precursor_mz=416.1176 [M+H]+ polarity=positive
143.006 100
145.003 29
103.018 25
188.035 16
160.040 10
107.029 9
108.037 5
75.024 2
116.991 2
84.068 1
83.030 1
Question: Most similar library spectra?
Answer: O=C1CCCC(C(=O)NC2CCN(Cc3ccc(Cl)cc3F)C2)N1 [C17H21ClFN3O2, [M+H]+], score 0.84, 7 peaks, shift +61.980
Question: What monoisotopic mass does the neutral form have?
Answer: 415.1099
Question: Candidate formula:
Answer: C21H19ClFN3O3
Question: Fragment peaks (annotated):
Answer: 188.035 C10H6NO3+; 160.040 C9H6NO2+; 143.006 C7H5ClF+; 108.037 C7H5F+; 107.029 C7H4F+; 103.018 C7H3O+
Question: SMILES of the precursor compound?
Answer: CN1C(=O)c2ccc(C(=O)N3CCN(Cc4c(F)cccc4Cl)CC3)cc2C1=O
Question: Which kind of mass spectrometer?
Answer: Bruker timsTOF Pro 2
Question: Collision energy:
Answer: 60 eV
Question: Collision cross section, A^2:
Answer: 203.7
